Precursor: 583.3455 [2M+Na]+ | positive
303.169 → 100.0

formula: C15H24N2O3
instrument: Bruker timsTOF Pro 2
collision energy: 40 eV
ccs: 256.3
